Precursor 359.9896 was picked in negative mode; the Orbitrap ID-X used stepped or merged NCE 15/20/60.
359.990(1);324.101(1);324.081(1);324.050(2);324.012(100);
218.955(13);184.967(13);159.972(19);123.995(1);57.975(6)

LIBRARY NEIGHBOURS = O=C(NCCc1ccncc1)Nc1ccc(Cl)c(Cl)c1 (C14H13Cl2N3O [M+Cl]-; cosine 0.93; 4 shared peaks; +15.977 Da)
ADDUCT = [M+Cl]-
NEUTRAL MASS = 325.0207
CANDIDATE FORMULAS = C14H6F3NO5 (+1.2 ppm), C14H13Cl2N3S (-1.6 ppm), C8H12Cl2F3N3O3 (-1.8 ppm), C10H8FN7OS2 (-4.2 ppm); 41 CHNOPSFCl formulas within 5 ppm
FORMULA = C14H13Cl2N3S
FRAGMENTS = 324.012 C14H12Cl2N3S-, 159.972 C6H4Cl2N-, 57.975 CNS-
SMILES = S=C(NCCc1ccccn1)Nc1ccc(Cl)c(Cl)c1
